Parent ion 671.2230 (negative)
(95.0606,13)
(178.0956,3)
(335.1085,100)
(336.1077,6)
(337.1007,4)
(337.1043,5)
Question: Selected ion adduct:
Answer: [2M-H]-
Question: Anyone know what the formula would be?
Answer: C16H18ClFN4O
Question: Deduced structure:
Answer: Cc1cc(CC(=O)NC2CCN(c3ccc(Cl)c(F)c3)C2)n[nH]1
Question: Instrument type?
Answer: Bruker timsTOF Pro 2
Question: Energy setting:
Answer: stepped 20/40/60 eV
Question: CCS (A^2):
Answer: 246.9
